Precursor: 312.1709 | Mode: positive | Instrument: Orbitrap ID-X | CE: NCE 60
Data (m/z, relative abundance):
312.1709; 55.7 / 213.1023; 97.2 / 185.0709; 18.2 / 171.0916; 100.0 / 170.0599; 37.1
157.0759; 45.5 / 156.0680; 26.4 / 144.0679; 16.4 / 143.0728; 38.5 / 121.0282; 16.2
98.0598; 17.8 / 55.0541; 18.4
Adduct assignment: [M+H]+
Neutral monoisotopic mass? 311.1634
What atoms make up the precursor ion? C18H22N3O2+
Exercise: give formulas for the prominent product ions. 213.1023 C13H13N2O+, 171.0916 C11H11N2+, 170.0599 C11H8NO+, 157.0759 C10H9N2+, 156.0680 C10H8N2+
Interpret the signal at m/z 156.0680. C10H8N2+
Which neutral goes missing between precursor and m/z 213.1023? C5H9NO
Formula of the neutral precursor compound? C18H21N3O2
Double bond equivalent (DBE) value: 10
Groups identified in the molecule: amide, aniline nitrogen, benzene ring, pyridine, morpholine, pyrrolidine
Any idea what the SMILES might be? O=C(C1CN(c2ccnc3ccccc23)CCO1)N1CCCC1
